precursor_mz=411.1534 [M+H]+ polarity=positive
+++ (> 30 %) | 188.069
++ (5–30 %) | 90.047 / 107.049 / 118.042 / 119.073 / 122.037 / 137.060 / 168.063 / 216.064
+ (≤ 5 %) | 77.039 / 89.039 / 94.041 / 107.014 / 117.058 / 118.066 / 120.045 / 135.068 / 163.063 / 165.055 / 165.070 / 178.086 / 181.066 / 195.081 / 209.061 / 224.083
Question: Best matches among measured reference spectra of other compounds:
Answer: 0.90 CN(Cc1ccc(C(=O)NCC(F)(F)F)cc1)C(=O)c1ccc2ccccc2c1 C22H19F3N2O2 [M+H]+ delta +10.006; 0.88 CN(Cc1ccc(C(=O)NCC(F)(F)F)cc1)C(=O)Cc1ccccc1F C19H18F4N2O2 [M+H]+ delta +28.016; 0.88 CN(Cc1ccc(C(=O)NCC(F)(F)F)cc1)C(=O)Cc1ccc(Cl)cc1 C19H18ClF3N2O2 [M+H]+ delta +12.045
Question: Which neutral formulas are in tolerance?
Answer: C22H25ClF2O3 (+0.2 ppm), C20H21F3N2O4 (+1.9 ppm), C17H29Cl2FN4S (-3.1 ppm), C13H30ClF2N4O2PS (-5.5 ppm), C18H29F2O4PS (-7.6 ppm); 177 CHNOPSFCl formulas within 10 ppm
Question: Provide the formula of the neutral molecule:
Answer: C20H21F3N2O4
Question: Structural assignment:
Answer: c1cc(CN(C)C(=O)c2cc(OC)cc(OC)c2)ccc1C(=O)NCC(F)(F)F
Question: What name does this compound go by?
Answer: 3,5-dimethoxy-N-methyl-N-({4-[(2,2,2-trifluoroethyl)carbamoyl]phenyl}methyl)benzamide
Question: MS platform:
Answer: Bruker timsTOF Pro 2
Question: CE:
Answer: 60 eV
Question: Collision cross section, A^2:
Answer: 201.3
